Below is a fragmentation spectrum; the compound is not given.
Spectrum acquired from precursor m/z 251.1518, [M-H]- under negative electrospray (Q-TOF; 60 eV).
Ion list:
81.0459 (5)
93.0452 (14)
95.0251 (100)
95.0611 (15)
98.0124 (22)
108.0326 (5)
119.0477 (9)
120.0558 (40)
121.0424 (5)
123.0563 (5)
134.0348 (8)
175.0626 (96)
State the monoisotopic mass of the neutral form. 252.1586
Proposed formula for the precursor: C12H19N4O2-
Interpreted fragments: 98.0124 C3H2N2O2-, 95.0611 C5H7N2-, 95.0251 C4H3N2O-
m/z 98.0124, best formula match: C3H2N2O2-
Neutral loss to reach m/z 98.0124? C9H17N2
What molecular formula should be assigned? C12H20N4O2
From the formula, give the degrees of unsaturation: 5
Please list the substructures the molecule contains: amide; pyrazole
Which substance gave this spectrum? (2S)-3,3-dimethyl-2-[2-(5-methyl-1H-pyrazol-3-yl)acetamido]butanamide
Any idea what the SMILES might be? Cc1cc(CC(=O)NC(C(N)=O)C(C)(C)C)n[nH]1
